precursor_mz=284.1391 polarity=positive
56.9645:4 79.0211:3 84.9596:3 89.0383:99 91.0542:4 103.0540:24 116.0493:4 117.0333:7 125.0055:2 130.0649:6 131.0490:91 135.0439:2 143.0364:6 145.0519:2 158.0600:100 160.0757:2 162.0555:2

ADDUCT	[M+H]+
CANDIDATE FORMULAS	C16H17N3O2 (-0.9 ppm), C7H19FN7O2P (-1.3 ppm), C8H19ClFN7O (-1.9 ppm), C11H17F4N3O (+3.7 ppm), C10H23Cl2N5 (-4.3 ppm); 12 CHNOPSFCl formulas within 5 ppm
FORMULA	C16H17N3O2
SMILES	CC(C)Cc1noc(-c2cc3ccccc3c(=O)n2C)n1
INSTRUMENT	Orbitrap ID-X
COLLISION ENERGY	NCE 60%
